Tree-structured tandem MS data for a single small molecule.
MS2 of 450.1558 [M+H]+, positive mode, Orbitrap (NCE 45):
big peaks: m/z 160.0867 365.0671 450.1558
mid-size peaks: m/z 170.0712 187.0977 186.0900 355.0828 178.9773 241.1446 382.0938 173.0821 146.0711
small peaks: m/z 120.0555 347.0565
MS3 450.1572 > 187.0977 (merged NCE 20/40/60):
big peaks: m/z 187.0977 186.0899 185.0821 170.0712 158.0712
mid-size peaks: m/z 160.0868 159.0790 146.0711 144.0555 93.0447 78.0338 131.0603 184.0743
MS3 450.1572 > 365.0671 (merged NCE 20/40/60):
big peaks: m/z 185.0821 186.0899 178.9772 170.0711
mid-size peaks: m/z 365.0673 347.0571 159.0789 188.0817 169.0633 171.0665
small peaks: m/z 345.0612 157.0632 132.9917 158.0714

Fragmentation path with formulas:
C21H23F3N5OS+ -(C11H12F3NOS)-> C10H11N4+
- Top-ranked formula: C21H22F3N5OS
- Report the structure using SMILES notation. FC(F)(F)c1ccc(C(=O)N2CCC3(C2)Nc2cccnc2N=C3NC2CCCC2)s1
